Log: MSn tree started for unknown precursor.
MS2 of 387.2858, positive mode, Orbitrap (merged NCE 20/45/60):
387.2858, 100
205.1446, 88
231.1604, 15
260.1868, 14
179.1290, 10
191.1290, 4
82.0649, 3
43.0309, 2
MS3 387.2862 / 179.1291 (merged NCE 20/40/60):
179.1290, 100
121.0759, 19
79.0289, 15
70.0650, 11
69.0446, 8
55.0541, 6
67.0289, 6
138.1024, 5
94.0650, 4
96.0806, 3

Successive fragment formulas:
C21H35N6O+, minus C12H20N2O gives C9H15N4+
Q: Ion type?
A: [M+H]+
Q: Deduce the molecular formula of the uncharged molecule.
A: C21H34N6O
Q: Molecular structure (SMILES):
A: Cc1nc(N2CCCC2)cc(N2CCN(CC(=O)N3CCCCCC3)CC2)n1
